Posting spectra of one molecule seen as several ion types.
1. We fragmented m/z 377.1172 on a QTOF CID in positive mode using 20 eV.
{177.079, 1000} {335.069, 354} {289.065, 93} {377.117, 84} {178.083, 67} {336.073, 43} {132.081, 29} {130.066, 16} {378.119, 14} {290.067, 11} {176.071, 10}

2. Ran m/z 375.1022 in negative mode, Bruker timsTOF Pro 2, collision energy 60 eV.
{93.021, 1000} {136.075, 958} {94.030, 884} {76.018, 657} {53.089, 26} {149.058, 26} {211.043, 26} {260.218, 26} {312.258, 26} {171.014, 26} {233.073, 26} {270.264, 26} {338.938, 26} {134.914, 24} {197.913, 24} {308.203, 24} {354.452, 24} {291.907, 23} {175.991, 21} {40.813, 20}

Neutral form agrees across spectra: 376.1099 from 377.1172 as [M+H]+; 376.1095 from 375.1022 as [M-H]-.
- Molecular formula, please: C18H20N2O5S
- Assign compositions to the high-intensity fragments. from the [M-H]- precursor, 136.075 C8H10NO-; 94.030 C5H4NO-; 76.018 C5H2N-
- Report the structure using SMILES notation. CC(C)Oc1ccc(S(=O)(=O)N2CCC(C(=O)O)c3ccccc32)cn1
